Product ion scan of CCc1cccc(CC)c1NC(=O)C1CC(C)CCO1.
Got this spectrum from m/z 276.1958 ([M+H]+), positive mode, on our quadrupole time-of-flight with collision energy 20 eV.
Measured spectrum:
	81.071 / 9 [C6H9+]
	99.081 / 100 [C6H11O+]
	150.128 / 23 [C10H16N+]
	258.186 / 3 [C17H24NO+]
	276.197 / 59 [C17H26NO2+]
